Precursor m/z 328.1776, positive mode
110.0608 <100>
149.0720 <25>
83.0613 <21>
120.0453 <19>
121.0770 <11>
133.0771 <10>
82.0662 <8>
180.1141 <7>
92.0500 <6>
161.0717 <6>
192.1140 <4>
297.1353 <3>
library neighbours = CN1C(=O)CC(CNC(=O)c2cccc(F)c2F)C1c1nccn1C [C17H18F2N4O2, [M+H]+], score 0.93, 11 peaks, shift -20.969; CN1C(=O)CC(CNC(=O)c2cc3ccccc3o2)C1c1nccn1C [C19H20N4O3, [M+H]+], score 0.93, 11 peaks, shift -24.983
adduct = [M+H]+
formula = C17H21N5O2
fragments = 180.1141 C9H14N3O+, 149.0720 C8H9N2O+, 133.0771 C8H9N2+, 121.0770 C7H9N2+, 120.0453 C7H6NO+, 110.0608 C6H8NO+, 83.0613 C4H7N2+, 82.0662 C5H8N+
smiles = Cc1ccc(C(=O)NCC2CC(=O)N(C)C2c2nccn2C)cn1
instrument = Bruker timsTOF Pro 2
collision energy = 40 eV
ccs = 182.6
